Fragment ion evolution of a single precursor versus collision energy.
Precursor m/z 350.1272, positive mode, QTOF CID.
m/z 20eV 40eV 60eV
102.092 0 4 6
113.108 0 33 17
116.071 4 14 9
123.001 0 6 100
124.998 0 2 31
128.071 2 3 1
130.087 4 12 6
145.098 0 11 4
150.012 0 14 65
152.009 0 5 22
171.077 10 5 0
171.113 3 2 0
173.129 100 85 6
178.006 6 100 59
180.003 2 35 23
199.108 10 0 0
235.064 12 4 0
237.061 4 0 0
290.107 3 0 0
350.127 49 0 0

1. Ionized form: [M+H]+
2. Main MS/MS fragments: 235.064 C12H12ClN2O+, 178.006 C9H5ClNO+, 173.129 C8H17N2O2+, 150.012 C8H5ClN+, 145.098 C6H13N2O2+, 130.087 C6H12NO2+, 116.071 C5H10NO2+, 113.108 C6H13N2+
3. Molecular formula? C17H20ClN3O3
4. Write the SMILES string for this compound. COC(=O)CN1CCCN(C(=O)c2cc3ccc(Cl)cc3[nH]2)CC1
